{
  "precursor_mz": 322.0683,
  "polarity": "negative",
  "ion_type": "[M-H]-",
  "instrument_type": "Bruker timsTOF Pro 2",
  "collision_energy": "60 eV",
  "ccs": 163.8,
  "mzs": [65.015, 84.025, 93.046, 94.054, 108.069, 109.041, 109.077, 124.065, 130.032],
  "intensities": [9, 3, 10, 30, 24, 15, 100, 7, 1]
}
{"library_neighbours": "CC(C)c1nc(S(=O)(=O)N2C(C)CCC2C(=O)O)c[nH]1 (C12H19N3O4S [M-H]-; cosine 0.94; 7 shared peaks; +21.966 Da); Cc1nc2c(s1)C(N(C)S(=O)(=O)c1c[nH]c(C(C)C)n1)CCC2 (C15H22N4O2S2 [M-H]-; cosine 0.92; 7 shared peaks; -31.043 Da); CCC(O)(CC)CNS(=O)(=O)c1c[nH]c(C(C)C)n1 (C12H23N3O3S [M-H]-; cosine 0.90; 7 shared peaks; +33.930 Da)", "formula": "C11H15F2N3O4S", "fragments": "109.077 C6H9N2-, 108.069 C6H8N2-, 93.046 C5H5N2-, 65.015 C3HN2-", "groups": "carboxylic acid; sulfonamide; pyrrolidine; imidazole", "smiles": "O=C(O)C1CC(F)(F)CN1S(=O)(=O)c1c[nH]c(C(C)C)n1"}
